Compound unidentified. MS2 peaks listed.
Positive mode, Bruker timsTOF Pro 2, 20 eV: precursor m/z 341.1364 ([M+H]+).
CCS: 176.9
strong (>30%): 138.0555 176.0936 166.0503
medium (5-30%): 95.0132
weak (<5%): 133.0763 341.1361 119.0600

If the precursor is [M+H]+, then M = 341.1364 - 1.0073 = 340.1291 Da.
Q: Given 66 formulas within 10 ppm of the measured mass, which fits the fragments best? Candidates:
C13H17FN6O4 -1.2 ppm, 100%
C16H16N6O3 +2.2 ppm, 100%
C14H21N4O4P -2.7 ppm, 100%
C15H21ClN4O3 -3.2 ppm, 100%
Result: C16H16N6O3 (+2.2 ppm, RDBE 12). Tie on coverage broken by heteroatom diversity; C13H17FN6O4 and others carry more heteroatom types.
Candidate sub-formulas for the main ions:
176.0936 C8H10N5+, loss of C8H7NO3
166.0503 C8H8NO3+, loss of C8H9N5
138.0555 C7H8NO2+, loss of C9H9N5O
133.0763 C8H9N2+, loss of C8H8N4O3
95.0132 C5H3O2+, loss of C11H14N6O
Q: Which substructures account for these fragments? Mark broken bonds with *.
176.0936 *Nc1cccc(-c2nnnn2C)c1
166.0503 *C(=O)C(C)NC(=O)c1ccco1
138.0555 *C(C)NC(=O)c1ccco1
95.0132 *C(=O)c1ccco1
So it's c1(-c2cccc(NC(=O)C(C)NC(=O)c3ccco3)c2)nnnn1C, which fits C16H16N6O3.
